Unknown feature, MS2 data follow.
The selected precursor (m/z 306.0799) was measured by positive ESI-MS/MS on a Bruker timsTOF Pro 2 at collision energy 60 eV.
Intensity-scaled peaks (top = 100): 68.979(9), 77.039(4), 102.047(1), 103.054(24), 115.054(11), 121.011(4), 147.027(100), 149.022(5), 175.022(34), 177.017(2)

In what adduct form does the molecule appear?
[M+H]+
Q: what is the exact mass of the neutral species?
305.0722
Key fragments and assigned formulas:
175.022 C10H7OS+; 147.027 C9H7S+; 77.039 C6H5+
What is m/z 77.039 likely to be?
C6H5+
Notable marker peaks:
77.039 = phenyl
Provide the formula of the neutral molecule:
C15H15NO4S
Functional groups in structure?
carboxylic acid, amide, benzene ring, morpholine, thiophene
Annotated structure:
Cc1c(C(=O)N2CCOC(C(=O)O)C2)sc2ccccc12
